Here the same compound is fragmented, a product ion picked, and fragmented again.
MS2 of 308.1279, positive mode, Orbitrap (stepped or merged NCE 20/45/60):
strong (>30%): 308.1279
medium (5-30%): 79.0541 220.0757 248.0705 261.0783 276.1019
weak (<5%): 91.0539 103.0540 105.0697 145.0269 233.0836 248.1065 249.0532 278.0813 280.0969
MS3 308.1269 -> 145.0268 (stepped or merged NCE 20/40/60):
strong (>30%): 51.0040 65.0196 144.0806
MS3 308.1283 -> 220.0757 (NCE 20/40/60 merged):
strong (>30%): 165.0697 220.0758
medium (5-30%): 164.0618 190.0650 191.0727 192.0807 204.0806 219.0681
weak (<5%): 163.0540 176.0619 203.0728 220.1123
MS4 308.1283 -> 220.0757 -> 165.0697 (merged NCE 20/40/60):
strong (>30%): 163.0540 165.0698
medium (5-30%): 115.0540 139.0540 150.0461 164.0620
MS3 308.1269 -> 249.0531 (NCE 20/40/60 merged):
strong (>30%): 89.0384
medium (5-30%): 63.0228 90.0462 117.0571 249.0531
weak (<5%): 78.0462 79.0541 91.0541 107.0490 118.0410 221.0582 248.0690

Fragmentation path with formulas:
C19H18NO3+ -(C4H8O2)-> C15H10NO+ -(C2HNO)-> C13H9+
C19H18NO3+ -(C3H9N)-> C16H9O3+
adduct: [M+H]+
formula: C19H17NO3
smiles: CCc1ccc(-n2cc(C(=O)OC)c3ccccc3c2=O)cc1
